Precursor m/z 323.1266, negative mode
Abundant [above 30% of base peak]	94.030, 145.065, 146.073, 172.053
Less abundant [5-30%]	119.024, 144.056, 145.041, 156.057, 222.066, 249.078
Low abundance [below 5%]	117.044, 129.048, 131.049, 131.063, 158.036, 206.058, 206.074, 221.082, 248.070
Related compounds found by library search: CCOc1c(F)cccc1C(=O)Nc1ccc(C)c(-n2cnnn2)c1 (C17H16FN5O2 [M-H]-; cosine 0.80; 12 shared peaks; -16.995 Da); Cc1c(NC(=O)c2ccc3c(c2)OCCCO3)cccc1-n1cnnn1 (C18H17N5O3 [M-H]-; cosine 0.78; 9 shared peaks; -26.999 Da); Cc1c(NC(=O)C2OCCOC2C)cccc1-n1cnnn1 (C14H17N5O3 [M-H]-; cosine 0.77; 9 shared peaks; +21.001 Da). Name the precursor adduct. [M-H]-. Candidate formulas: C16H16N6O2 (+1.2 ppm), C15H29ClOS2 (-3.0 ppm), C15H20F4O3 (-3.0 ppm), C20H20O4 (-7.0 ppm), C18H25ClOS (+7.4 ppm); 52 CHNOPSFCl formulas within 10 ppm. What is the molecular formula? C16H16N6O2. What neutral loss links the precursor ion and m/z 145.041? C8H10N4O. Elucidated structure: CCOc1ncccc1C(=O)Nc1cccc(-n2cnnn2)c1C. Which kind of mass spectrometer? Bruker timsTOF Pro 2. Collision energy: 40 eV. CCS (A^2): 179.8.
